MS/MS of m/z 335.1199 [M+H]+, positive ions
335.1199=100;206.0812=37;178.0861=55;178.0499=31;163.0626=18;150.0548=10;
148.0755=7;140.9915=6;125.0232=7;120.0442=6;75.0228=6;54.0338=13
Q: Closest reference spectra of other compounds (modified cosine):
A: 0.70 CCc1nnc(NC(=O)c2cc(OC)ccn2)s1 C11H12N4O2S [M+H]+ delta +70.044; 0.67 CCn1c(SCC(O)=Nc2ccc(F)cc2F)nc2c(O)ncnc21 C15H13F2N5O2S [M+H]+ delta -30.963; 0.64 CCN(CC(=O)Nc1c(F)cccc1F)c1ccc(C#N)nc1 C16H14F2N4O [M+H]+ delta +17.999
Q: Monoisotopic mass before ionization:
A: 334.1129
Q: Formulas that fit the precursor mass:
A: C17H16F2N2O3 (-0.8 ppm), C12H22N4O3S2 (-2.1 ppm), C13H23N2O4PS (+3.0 ppm); 40 CHNOPSFCl formulas within 5 ppm
Q: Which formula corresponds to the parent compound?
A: C17H16F2N2O3
Q: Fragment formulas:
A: 206.0812 C11H12NO3+; 178.0861 C10H12NO2+; 178.0499 C9H8NO3+; 163.0626 C9H9NO2+; 150.0548 C8H8NO2+; 148.0755 C9H10NO+; 120.0442 C7H6NO+; 75.0228 C6H3+
Q: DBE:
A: 10
Q: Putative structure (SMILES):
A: COc1cc(=O)n2c(c1C(=O)Nc1cc(F)cc(F)c1)CCCC2
Q: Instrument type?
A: Orbitrap ID-X, MSn scans merged into one pseudo-MS2
Q: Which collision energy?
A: merged NCE 20/40/60
